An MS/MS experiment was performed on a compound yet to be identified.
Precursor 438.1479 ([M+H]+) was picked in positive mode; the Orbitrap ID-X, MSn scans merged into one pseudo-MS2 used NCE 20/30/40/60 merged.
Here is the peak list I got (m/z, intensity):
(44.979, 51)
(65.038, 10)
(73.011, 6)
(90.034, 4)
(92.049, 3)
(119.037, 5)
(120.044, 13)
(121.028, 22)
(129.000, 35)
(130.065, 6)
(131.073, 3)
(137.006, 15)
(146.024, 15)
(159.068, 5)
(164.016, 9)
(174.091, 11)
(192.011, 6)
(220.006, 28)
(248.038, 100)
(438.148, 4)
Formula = C23H23N3O4S
Groups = amide; methoxy; thioether; benzene ring; indole
Smiles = C1(C(=O)Nc2ccc(C(=O)NCCc3c[nH]c4ccc(OC)cc34)cc2)=CSCCO1
Name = N-(4-{[2-(5-METHOXY-1H-INDOL-3-YL)ETHYL]CARBAMOYL}PHENYL)-5,6-DIHYDRO-1,4-OXATHIINE-2-CARBOXAMIDE
